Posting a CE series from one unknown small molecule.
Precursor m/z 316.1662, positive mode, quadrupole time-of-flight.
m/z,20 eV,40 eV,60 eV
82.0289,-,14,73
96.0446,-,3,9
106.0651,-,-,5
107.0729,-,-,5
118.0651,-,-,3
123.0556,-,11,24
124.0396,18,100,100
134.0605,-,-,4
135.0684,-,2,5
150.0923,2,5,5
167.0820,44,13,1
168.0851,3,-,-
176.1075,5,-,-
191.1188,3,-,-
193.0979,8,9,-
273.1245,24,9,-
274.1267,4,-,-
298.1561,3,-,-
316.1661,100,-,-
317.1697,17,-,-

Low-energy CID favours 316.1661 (C17H22N3O3+), whereas high-energy CID favours 124.0396 (C6H6NO2+).
Adduct: [M+H]+
Formula: C17H21N3O3
Smiles: COc1cccc(N2CCN(C(=O)c3nc(C)oc3C)CC2)c1
Name: 1-(2,5-dimethyl-1,3-oxazole-4-carbonyl)-4-(3-methoxyphenyl)piperazine
